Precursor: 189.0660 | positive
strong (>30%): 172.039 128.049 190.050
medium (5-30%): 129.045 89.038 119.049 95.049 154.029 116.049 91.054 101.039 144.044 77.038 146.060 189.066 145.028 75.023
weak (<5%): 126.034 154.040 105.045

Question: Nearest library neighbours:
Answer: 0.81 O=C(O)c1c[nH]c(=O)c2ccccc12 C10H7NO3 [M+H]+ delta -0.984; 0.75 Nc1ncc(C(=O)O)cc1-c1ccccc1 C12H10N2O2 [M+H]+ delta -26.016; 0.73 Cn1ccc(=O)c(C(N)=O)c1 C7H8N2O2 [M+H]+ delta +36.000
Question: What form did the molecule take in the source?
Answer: [M+H]+
Question: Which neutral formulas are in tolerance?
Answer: C10H8N2O2 (+0.8 ppm), C7H12ClF3 (+4.0 ppm), C5H11F3N2S (-4.2 ppm)
Question: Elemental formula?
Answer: C10H8N2O2
Question: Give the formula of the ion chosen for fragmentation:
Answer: C10H9N2O2+
Question: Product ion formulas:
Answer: 172.039 C10H6NO2+, 154.029 C10H4NO+, 146.060 C9H8NO+, 144.044 C9H6NO+, 128.049 C9H6N+, 126.034 C9H4N+, 77.038 C6H5+
Question: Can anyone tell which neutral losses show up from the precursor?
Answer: H3N (ammonia) to 172.039
Question: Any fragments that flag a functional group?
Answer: 77.038 = phenyl
Question: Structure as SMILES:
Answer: Nc1nccc2cc(C(=O)O)ccc12
Question: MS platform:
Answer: Orbitrap ID-X
Question: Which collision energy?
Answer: NCE 60%
